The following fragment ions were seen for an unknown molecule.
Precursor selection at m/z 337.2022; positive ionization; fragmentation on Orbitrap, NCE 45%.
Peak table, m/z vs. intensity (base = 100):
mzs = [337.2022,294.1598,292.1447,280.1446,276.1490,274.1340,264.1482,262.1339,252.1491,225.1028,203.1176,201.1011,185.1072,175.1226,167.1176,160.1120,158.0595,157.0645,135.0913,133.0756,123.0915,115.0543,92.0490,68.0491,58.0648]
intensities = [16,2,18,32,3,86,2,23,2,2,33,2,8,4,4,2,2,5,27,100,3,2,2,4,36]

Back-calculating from [M+H]+, 337.2022 - 1.0073 yields a neutral mass of 336.1949 Da.
Accurate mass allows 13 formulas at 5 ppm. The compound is C20H24N4O (-0.3 ppm, 11 rings plus double bonds).
Given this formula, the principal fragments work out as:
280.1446 C17H18N3O+, loss of C3H7N
274.1340 C18H16N3+, loss of C2H9NO
262.1339 C17H16N3+, loss of C3H9NO
203.1176 C12H15N2O+, loss of C8H10N2
135.0913 C8H11N2+, loss of C12H14N2O
133.0756 C8H9N2+, loss of C12H16N2O
58.0648 C3H8N+, loss of C17H17N3O
Bond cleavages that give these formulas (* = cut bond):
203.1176 *C(=O)Nc1cccc2c1CCN(CC)C2
135.0913 *c1cc(C)nc(C2CC2)n1
133.0756 *c1cc(C)nc(C2CC2)n1
Taken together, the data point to CCN1CCc2c(cccc2NC(=O)c2cc(C)nc(C3CC3)n2)C1 (C20H24N4O).
